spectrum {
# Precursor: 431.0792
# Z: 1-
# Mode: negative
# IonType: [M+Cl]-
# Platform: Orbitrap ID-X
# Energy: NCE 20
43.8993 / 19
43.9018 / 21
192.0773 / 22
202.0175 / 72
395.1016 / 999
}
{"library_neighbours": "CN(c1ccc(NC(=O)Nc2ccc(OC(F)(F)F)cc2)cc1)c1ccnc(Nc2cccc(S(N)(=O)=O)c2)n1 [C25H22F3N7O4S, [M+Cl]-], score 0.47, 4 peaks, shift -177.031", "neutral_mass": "396.1102", "formula": "C19H17ClN6O2", "precursor_ion": "C19H17Cl2N6O2-", "smiles": "n1c(-c2ccc(C#N)c(Cl)c2)ccn1CC(C)NC(=O)c1cc(C(C)=O)n[nH]1"}
